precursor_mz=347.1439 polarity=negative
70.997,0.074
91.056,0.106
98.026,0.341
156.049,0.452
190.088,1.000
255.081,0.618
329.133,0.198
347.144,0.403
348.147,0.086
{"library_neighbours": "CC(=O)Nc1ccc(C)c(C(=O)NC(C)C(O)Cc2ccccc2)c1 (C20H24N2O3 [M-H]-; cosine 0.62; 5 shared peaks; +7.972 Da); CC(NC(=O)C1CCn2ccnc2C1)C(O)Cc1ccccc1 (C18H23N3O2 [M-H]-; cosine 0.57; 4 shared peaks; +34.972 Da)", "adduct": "[M-H]-", "formula": "C18H24N2O3S", "fragments": "255.081 C11H15N2O3S-, 190.088 C11H12NO2-, 156.049 C7H10NOS-", "smiles": "COC(C)c1nc(C)c(C(=O)NC(C)C(O)Cc2ccccc2)s1", "instrument": "Bruker timsTOF Pro 2", "collision_energy": "20 eV", "ccs": "191.8"}
